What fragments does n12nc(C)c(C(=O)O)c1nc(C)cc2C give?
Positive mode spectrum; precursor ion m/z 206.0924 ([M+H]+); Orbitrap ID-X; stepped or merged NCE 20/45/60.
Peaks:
42.034=5%, 65.038=5%, 66.034=6%, 67.029=9%, 68.013=2%, 80.049=4%, 92.049=5%, 93.045=8%, 107.060=4%, 125.071=16%, 133.076=22%, 134.071=4% C7H8N3+, 160.087=6% C9H10N3+, 188.082=46% C10H10N3O+, 206.092=100% C10H12N3O2+
